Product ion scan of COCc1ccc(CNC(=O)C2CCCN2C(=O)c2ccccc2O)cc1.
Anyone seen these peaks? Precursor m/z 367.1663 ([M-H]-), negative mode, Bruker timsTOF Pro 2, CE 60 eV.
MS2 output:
tall, > 30 %: 93.0336 [C6H5O-]; 114.0556; 118.0656 [C8H8N-]; 121.0653 [C8H9O-]
medium, 5–30 %: 118.0294 [C7H4NO-]; 121.0290 [C7H5O2-]; 144.0451 [C9H6NO-]; 215.1180 [C13H15N2O-]
